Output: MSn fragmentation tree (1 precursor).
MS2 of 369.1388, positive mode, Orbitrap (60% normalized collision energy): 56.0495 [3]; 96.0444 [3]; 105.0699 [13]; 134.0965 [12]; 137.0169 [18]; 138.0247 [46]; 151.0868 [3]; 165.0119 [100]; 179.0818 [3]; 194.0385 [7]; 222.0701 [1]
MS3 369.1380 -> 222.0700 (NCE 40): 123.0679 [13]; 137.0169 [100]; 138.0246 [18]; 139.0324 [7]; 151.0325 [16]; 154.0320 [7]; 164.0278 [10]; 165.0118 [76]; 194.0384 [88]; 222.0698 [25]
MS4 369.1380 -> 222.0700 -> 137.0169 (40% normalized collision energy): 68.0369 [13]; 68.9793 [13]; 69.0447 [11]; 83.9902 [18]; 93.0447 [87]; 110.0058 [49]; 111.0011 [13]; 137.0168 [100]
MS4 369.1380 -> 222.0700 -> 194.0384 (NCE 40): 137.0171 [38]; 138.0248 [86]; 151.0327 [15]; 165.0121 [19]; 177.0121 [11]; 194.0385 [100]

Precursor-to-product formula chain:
C19H21N4O2S+ -(C9H9NO)-> C10H12N3OS+ -(C4H7NO)-> C6H5N2S+
C19H21N4O2S+ -(C9H9NO)-> C10H12N3OS+ -(C2H4)-> C8H8N3OS+
1. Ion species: [M+H]+
2. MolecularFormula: C19H20N4O2S
3. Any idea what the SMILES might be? c1sc2nccn2c1CC(=O)N1CCCNC(=O)C1Cc1ccccc1
